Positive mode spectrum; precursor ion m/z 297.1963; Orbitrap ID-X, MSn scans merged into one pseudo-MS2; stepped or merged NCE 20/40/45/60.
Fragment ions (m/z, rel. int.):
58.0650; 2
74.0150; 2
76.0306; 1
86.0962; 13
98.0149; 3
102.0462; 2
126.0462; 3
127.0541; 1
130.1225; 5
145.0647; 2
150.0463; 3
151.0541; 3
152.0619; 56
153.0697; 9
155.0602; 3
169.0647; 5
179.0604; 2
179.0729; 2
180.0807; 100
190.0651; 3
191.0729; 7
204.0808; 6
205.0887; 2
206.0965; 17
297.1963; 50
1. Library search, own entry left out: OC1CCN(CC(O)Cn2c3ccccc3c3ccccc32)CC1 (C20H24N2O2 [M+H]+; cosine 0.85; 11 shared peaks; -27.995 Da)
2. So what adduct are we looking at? [M+H]+
3. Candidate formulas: C11H26ClFN6 (-0.4 ppm), C19H24N2O (+0.5 ppm), C16H25FN2O2 (-3.3 ppm); 6 CHNOPSFCl formulas within 5 ppm
4. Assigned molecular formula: C19H24N2O
5. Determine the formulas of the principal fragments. 206.0965 C15H12N+; 204.0808 C15H10N+; 191.0729 C14H9N+; 180.0807 C13H10N+; 86.0962 C5H12N+
6. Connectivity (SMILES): CCN(CC)CC(O)Cn1c2ccccc2c2ccccc21
